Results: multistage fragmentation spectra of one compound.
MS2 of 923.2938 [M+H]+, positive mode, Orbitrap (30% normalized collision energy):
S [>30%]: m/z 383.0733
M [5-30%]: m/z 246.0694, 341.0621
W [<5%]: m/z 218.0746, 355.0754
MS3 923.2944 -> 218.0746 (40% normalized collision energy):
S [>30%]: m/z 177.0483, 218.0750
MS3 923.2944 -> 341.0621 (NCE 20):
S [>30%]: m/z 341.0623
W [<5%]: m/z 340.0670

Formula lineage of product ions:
C46H48ClN8O9S+ -(C29H34N4O9)-> C17H14ClN4S+
formula: C46H47ClN8O9S
smiles: N(C(=O)CC1N=C(c2ccc(Cl)cc2)c2c(sc(C)c2C)-n2c(C)nnc21)c1ccc(OCCOCCOCCOCCNc2cccc3c2C(=O)N(C2CCC(=O)NC2=O)C3=O)cc1
